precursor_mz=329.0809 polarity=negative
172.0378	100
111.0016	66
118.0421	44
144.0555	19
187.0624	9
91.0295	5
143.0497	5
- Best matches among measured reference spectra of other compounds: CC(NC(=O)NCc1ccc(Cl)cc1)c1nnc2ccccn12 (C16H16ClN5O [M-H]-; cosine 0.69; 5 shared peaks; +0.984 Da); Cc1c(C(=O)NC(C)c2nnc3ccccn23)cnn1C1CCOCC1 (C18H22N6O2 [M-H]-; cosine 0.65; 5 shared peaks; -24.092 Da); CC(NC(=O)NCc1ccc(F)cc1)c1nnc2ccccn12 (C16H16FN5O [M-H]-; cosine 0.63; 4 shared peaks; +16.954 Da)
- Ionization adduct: [M-H]-
- What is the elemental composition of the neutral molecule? C16H15ClN4O2
- Best-matching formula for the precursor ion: C16H14ClN4O2-
- List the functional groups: amide, methoxy, benzene ring, pyridine, aryl chloride
- Putative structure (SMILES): COc1ccc(Cl)cc1C(=O)NC(C)c1nnc2ccccn12
- What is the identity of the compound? 5-chloro-2-methoxy-N-(1-{[1,2,4]triazolo[4,3-a]pyridin-3-yl}ethyl)benzamide
- Which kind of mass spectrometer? Bruker timsTOF Pro 2
- CE: 40 eV
- CCS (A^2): 175.4
